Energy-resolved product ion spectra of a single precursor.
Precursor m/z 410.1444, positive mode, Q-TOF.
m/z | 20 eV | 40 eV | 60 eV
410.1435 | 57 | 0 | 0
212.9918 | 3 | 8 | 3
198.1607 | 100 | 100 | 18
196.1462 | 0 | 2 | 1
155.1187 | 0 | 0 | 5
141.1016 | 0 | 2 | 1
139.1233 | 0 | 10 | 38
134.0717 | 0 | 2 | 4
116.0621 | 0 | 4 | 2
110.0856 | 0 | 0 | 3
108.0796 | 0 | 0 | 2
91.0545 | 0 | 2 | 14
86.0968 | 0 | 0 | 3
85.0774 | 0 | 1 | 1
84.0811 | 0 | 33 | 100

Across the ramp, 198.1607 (C10H20N3O+) is the base peak at the low end and 84.0811 (C5H10N+) at the high end.
Precursor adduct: [M+H]+. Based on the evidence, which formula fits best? C19H28BrN3O2. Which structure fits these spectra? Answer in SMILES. CN1CCCC(N2CCN(C(C)(CO)c3ccc(Br)cc3)CC2)C1=O.
